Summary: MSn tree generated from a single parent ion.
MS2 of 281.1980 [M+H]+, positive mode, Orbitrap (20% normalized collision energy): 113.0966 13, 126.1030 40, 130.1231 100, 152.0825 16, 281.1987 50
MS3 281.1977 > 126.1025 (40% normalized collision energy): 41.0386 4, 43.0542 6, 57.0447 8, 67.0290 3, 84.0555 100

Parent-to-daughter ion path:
C14H25N4O2+ -(C8H13NO2)-> C6H12N3+
1. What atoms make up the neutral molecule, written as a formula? C14H24N4O2
2. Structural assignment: CC(NC(=O)Nc1ccn(C(C)C)n1)C1CCCCO1
